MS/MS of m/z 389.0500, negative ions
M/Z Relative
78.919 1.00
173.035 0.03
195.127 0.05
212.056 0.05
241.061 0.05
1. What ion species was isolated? [M-H]-
2. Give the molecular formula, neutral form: C18H19BrN2O3
3. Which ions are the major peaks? 173.035 C9H5N2O2-, 78.919 Br-
4. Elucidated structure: O=C1COc2cc(C(=O)N3CC(C4CC4)C3C3CC3)c(Br)cc2N1
5. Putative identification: 6-bromo-7-(2,3-dicyclopropylazetidine-1-carbonyl)-3,4-dihydro-2H-1,4-benzoxazin-3-one
6. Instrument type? Bruker timsTOF Pro 2
7. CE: 60 eV
8. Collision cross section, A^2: 191.0
